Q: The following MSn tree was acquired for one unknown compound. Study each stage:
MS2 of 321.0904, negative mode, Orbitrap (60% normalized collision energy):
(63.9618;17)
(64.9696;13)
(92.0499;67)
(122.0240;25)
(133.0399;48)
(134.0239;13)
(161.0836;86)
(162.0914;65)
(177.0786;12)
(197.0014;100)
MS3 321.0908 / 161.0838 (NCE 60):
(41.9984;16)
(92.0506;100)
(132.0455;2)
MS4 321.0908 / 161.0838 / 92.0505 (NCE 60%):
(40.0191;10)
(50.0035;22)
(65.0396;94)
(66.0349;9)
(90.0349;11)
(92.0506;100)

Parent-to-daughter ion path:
C15H17N2O4S-, minus C5H6NO3S gives C10H11NO-, minus C4H5O gives C6H6N-
Q: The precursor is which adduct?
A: [M-H]-
Q: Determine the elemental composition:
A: C15H18N2O4S
Q: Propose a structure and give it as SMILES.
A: CCCC(=O)Nc1ccc(S(=O)(=O)NCc2ccco2)cc1
Q: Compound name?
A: N-(4-{[(2-furylmethyl)amino]sulfonyl}phenyl)butanamide
